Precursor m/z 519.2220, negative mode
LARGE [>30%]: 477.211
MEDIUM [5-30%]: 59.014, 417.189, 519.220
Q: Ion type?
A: [M-H]-
Q: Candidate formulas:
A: C28H38Cl2F4 (+1.2 ppm), C27H36O10 (-3.0 ppm), C24H30F6N4O2 (+3.8 ppm), C20H42ClN2O9P (-4.6 ppm); 168 CHNOPSFCl formulas within 5 ppm
Q: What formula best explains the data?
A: C27H36O10
Q: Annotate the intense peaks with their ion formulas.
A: 477.211 C25H33O9-, 417.189 C23H29O7-, 59.014 C2H3O2-
Q: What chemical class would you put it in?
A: Lipids and lipid-like molecules > Steroids and steroid derivatives > Hydroxysteroids
Q: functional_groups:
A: ester, phenol, alcohol, methoxy, benzene ring
Q: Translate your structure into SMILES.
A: COC(=O)C1(C)C(OC(C)=O)CC(OC(C)=O)C2(C)c3c(O)cc(C(C)C)cc3C(O)C(OC(C)=O)C12
Q: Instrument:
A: Orbitrap ID-X
Q: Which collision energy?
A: NCE 20%
